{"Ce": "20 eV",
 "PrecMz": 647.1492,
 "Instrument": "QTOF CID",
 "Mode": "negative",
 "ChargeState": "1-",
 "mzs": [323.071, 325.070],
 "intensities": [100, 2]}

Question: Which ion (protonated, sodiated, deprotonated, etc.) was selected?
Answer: [2M-H]-
Question: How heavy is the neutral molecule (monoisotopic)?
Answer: 324.0780
Question: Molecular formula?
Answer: C14H16N2O5S
Question: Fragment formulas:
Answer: 323.071 C14H15N2O5S-
